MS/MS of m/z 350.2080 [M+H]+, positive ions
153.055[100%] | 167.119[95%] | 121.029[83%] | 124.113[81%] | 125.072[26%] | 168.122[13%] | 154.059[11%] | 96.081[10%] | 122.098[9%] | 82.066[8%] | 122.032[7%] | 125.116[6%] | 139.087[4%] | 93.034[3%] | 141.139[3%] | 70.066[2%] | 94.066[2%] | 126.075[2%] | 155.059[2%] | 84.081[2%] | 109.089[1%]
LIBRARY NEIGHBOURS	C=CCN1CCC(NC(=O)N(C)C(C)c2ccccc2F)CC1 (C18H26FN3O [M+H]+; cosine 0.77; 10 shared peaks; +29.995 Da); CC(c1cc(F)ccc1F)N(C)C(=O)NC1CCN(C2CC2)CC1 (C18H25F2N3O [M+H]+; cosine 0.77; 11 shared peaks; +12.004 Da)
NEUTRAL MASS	349.2002
FORMULA	C18H27N3O4
PRECURSOR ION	C18H28N3O4+
SMILES	C=CCN1CCC(NC(=O)N(C)Cc2cc(C(=O)OC)c(C)o2)CC1
INSTRUMENT	Bruker timsTOF Pro 2
COLLISION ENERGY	40 eV
CCS	186.4
